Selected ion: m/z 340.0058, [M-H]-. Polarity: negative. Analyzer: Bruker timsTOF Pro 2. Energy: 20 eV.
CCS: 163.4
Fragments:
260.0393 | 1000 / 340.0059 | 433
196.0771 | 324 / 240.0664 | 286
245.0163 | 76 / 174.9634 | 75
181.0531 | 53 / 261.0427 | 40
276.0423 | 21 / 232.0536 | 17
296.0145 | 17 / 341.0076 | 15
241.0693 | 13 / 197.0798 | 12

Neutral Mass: 341.0125
Formula: C14H12ClNO5S
Fragments: 260.0393 C13H10NO3S-, 174.9634 C6H4ClO2S-
Smiles: CN(c1cccc(O)c1)S(=O)(=O)c1ccc(C(=O)O)cc1Cl
